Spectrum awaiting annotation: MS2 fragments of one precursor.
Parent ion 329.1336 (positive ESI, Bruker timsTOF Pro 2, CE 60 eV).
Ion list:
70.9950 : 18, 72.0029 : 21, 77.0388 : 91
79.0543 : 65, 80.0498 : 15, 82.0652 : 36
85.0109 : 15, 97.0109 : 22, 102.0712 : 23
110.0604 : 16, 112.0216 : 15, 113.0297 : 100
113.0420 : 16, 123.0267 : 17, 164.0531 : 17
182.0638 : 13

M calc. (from [M+H]+): 329.1336 - 1.0073 = 328.1263 Da
59 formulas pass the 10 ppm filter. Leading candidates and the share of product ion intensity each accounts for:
C15H21FN2O3S +1.9 ppm, 100%
C10H16F4N6O2 -2.3 ppm, 96%
C9H22FN6O2PS +5.1 ppm, 97%
C13H18F2N6S -5.6 ppm, 100%
Fragment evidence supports C15H21FN2O3S and C13H18F2N6S equally; accepted formula C15H21FN2O3S at +1.9 ppm with RDBE 6.
So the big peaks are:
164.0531 C9H10NS+, loss of C6H12FNO3
123.0267 C7H7S+, loss of C8H15FN2O3
113.0297 C5H7NS+, loss of C10H15FNO3
110.0604 C6H8NO+, loss of C9H14FNO2S
102.0712 C5H9FN+, loss of C10H13NO3S
97.0109 C5H5S+, loss of C10H17FN2O3
82.0652 C5H8N+, loss of C10H14FNO3S
Possible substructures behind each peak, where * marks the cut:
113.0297 *Cc1nc(C)sc1*
102.0712 *N1CCC(*)(CF)C1
Top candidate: 3-(fluoromethyl)-1-[2-methyl-4-(2-methylpropyl)-1,3-thiazole-5-carbonyl]pyrrolidine-3-carboxylic acid, C15H21FN2O3S, SMILES Cc1nc(CC(C)C)c(C(=O)N2CCC(CF)(C(=O)O)C2)s1
Stereochemistry: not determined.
